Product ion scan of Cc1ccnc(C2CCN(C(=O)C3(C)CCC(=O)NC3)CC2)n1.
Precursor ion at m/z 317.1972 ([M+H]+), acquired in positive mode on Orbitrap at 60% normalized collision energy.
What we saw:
161.1073 : 999 (C10H13N2+) | 55.0176 : 893 (C3H3O+) | 178.1340 : 789 (C10H16N3+) | 112.0755 : 725 (C6H10NO+) | 69.0696 : 418 (C5H9+) | 176.1184 : 402 (C10H14N3+) | 84.0805 : 274 (C5H10N+) | 147.0915 : 189 (C9H11N2+) | 58.0285 : 133 (C2H4NO+) | 146.0836 : 90 (C9H10N2+) | 133.0759 : 85 (C8H9N2+) | 135.0915 : 83 (C8H11N2+) | 69.0332 : 72 (C4H5O+) | 97.0757 : 72 (C5H9N2+) | 57.0696 : 72 (C4H9+) | 164.1187 : 61 (C9H14N3+) | 176.0820 : 60 (C9H10N3O+) | 55.0539 : 58 (C4H7+) | 56.0492 : 52 (C3H6N+) | 58.0649 : 50 (C3H8N+)
